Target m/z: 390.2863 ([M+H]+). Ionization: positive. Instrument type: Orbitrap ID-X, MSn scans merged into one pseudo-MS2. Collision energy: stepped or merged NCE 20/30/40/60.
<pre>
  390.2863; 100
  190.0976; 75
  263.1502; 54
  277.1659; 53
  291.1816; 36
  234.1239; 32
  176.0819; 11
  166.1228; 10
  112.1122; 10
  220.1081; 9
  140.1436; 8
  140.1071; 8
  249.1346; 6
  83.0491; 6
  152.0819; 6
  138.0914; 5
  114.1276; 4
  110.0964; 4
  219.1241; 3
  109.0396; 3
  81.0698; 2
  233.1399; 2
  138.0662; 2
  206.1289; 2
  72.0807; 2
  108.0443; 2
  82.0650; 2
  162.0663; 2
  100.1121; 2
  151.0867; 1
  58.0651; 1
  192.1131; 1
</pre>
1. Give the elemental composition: C21H35N5O2
2. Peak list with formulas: 291.1816 C15H23N4O2+; 277.1659 C14H21N4O2+; 263.1502 C13H19N4O2+; 234.1239 C12H16N3O2+; 190.0976 C10H12N3O+
3. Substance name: 2-[1-(2-METHOXYPYRIMIDIN-4-YL)PIPERIDIN-4-YL]-N-[3-(4-METHYLPIPERIDIN-1-YL)PROPYL]ACETAMIDE
4. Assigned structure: COc1nccc(N2CCC(CC(=O)NCCCN3CCC(C)CC3)CC2)n1
